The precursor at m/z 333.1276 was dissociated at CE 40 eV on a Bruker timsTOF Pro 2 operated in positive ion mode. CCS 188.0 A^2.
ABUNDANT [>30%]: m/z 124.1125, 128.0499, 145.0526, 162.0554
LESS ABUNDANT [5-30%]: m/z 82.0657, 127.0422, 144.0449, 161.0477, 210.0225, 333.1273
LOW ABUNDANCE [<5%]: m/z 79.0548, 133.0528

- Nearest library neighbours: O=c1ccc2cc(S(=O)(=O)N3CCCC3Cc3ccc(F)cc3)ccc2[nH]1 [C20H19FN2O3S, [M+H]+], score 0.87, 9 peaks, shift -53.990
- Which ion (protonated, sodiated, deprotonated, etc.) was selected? [M+H]+
- Formula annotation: C17H20N2O3S
- Fragment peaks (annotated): 145.0526 C9H7NO+, 128.0499 C9H6N+, 124.1125 C8H14N+
- What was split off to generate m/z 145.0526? C8H14NO2S
- How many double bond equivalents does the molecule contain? 9
- Give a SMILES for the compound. O=c1ccc2cc(S(=O)(=O)N3CCC(C4CC4)CC3)ccc2[nH]1
